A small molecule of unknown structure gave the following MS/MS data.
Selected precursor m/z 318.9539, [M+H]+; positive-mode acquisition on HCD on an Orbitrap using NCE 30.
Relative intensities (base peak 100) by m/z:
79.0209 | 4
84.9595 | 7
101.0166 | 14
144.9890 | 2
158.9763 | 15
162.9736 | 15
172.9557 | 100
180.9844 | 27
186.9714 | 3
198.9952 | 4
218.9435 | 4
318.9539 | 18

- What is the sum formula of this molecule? C11H8Cl2N2OS2
- Any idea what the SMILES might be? c1(C(=O)CSc2nnc(C)s2)ccc(Cl)c(Cl)c1
